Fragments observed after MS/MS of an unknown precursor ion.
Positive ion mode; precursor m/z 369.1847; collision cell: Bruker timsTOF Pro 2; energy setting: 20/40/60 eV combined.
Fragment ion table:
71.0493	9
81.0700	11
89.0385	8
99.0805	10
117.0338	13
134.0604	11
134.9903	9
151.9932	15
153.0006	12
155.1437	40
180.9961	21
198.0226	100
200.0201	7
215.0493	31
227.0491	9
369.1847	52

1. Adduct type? [M+H]+
2. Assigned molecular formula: C18H28N2O4S
3. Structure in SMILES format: Cc1ccc(C(=O)NCC2CCCOC2C(C)(C)C)cc1S(N)(=O)=O
